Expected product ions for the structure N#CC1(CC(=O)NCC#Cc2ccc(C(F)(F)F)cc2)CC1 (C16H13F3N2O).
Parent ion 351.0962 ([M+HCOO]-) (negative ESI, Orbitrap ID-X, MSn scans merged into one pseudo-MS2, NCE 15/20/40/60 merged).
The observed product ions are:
high: 169.0271 [C9H4F3-] 257.0896 [C15H11F2N2-] 305.0904 [C16H12F3N2O-]
mid: 44.9980 106.0297 [C6H4NO-] 109.0084 [C9H-] 129.0147 [C9H2F-] 149.0210 [C9H3F2-] 184.0380 249.0645 [C13H8F3N2-] 258.0735 [C15H10F2NO-] 277.0956 [C15H12F3N2-]
